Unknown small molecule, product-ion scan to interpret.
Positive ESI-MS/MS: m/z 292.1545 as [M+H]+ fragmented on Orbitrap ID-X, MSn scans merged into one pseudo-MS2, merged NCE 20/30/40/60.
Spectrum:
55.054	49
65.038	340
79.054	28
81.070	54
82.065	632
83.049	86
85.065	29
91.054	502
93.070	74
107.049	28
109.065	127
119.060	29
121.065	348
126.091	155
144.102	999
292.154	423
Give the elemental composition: C16H21NO4. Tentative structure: COc1ccccc1CC(=O)N1CCC(CC(=O)O)CC1.
